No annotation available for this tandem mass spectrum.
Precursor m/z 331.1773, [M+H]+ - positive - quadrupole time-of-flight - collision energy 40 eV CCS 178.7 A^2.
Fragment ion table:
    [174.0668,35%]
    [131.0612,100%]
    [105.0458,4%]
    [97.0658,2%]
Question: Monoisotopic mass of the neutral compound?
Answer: 330.1692
Question: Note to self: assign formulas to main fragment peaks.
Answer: 174.0668 C9H8N3O+; 131.0612 C8H7N2+
Question: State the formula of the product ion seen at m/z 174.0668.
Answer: C9H8N3O+
Question: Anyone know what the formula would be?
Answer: C17H22N4O3
Question: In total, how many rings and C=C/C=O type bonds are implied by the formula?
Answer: 9
Question: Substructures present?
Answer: urea; pyridine; morpholine; imidazole
Question: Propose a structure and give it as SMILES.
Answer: O=C(NCc1cn2ccccc2n1)N1CCOC2(CCCOC2)C1
